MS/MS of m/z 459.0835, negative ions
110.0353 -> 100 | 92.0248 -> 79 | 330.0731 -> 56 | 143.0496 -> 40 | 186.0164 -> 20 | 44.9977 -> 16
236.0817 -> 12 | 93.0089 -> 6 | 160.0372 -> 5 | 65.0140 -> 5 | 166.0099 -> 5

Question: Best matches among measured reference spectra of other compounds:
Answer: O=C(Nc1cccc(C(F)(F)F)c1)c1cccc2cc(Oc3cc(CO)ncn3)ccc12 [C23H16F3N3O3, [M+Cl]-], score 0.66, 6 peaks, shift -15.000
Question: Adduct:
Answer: [M+Cl]-
Question: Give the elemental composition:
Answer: C22H15F3N4O2
Question: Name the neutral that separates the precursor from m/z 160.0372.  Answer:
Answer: C15H10ClN3O2
Question: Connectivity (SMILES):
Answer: c1ccc(NC(=O)c2cccc3cc(Oc4ccnc(N)n4)ccc23)cc1C(F)(F)F
Question: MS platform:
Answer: Orbitrap ID-X
Question: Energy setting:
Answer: NCE 60
